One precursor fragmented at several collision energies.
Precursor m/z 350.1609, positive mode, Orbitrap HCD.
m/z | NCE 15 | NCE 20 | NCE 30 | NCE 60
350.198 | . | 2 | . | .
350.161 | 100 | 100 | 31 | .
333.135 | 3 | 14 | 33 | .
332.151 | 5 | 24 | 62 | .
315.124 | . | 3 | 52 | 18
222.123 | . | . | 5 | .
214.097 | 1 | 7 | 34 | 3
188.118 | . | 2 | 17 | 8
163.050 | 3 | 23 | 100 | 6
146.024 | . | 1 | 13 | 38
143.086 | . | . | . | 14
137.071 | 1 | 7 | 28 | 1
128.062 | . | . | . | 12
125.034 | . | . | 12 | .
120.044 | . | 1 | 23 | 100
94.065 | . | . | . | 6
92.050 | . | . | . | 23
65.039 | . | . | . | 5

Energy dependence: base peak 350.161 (C19H20N5O2+) at low CE -> 120.044 (C7H6NO+) at high CE.
Q: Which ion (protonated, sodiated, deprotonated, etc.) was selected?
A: [M+H]+
Q: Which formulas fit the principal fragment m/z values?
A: 333.135 C19H17N4O2+; 332.151 C19H18N5O+; 315.124 C19H15N4O+; 214.097 C12H12N3O+; 188.118 C11H14N3+; 163.050 C8H7N2O2+; 146.024 C8H4NO2+; 137.071 C7H9N2O+
Q: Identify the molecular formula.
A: C19H19N5O2
Q: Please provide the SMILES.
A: Cc1cc(C)cc(-c2cc(NC(=O)c3ccc(NC(N)=O)cc3)n[nH]2)c1
